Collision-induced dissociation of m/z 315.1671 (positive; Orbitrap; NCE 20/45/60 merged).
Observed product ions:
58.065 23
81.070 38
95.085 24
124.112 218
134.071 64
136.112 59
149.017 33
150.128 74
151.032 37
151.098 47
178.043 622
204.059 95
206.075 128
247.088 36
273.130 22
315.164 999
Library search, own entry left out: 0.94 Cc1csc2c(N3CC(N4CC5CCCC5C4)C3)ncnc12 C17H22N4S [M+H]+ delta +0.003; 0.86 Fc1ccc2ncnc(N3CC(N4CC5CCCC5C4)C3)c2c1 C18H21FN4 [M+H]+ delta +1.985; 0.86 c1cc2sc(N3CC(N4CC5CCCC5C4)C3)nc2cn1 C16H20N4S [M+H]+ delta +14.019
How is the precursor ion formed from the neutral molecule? [M+H]+
What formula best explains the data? C16H21F3N2O
Neutral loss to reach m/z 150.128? C6H6F3NO
Compute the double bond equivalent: 6
Which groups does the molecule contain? amide, aniline nitrogen, benzene ring, pyrrolidine, trifluoromethyl
Compound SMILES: CC(C)(C)C(=O)Nc1cc(C(F)(F)F)ccc1N1CCCC1
